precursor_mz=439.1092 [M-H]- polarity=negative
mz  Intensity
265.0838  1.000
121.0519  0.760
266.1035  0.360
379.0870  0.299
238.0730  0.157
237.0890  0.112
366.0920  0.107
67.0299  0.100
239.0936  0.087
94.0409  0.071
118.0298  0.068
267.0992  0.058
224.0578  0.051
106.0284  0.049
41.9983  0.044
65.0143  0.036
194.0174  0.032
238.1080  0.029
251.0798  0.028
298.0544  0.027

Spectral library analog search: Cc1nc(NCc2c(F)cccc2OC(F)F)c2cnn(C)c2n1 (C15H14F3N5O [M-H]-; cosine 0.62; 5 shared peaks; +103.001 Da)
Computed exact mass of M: 440.1164
Formula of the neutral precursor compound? C21H18ClFN6O2
Major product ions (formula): 379.0870 C19H13ClFN6-; 266.1035 C14H12N5O-; 265.0838 C13H9N6O-; 238.0730 C12H8N5O-; 237.0890 C12H9N6-; 118.0298 C7H4NO-; 94.0409 C4H4N3-; 67.0299 C3H3N2-
Hydrogen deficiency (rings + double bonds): 15
Output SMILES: Cn1nccc1Nc1nccc(-c2ccn(C(CO)c3ccc(Cl)c(F)c3)c(=O)c2)n1
Which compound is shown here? Ravoxertinib
Which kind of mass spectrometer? Orbitrap ID-X
CE: NCE 60
